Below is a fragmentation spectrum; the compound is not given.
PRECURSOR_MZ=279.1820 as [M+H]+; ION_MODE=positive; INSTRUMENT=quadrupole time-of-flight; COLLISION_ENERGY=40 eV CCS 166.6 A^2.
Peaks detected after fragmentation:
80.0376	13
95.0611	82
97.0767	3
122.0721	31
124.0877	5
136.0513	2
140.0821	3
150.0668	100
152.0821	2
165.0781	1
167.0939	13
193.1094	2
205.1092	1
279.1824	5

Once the [M+H]+ adduct is accounted for, M = 279.1820 - 1.0073 = 278.1747 Da.
Candidates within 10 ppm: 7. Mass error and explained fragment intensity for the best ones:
C14H22N4O2 +1.6 ppm, 100%
C11H23FN4O3 -2.5 ppm, 98%
C12H27N2O3P -4.3 ppm, 63%
Result: C14H22N4O2 explains the most MS/MS signal at +1.6 ppm, RDBE 6.
Interpreting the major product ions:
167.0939 C7H11N4O+, loss of C7H12O
150.0668 C7H8N3O+, loss of C7H15NO
124.0877 C6H10N3+, loss of C8H13NO2
122.0721 C6H8N3+, loss of C8H15NO2
80.0376 C4H4N2+, loss of C10H19N2O2
Structural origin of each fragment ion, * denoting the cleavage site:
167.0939 *NC(=O)c1cnc(N(C)C)cn1
150.0668 *C(=O)c1cnc(N(C)C)cn1
124.0877 *c1cnc(N(C)C)cn1
122.0721 *c1cnc(N(C)C)cn1
Answer: C14H22N4O2, CN(C)c1cnc(C(=O)NC2CCOC(C)(C)C2)cn1
